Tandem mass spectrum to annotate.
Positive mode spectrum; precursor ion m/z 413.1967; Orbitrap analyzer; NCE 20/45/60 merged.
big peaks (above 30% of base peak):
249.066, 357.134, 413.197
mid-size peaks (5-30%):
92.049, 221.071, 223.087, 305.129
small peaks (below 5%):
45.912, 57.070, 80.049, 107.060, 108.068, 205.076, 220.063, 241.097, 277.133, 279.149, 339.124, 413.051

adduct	[M+H]+
formula	C25H24N4O2
smiles	CC(C)Cn1c(=O)c(-c2ccc(C(=O)NCc3ccncc3)cc2)nc2ccccc21
name	4-[4-(2-METHYLPROPYL)-3-OXO-3,4-DIHYDROQUINOXALIN-2-YL]-N-[(PYRIDIN-4-YL)METHYL]BENZAMIDE
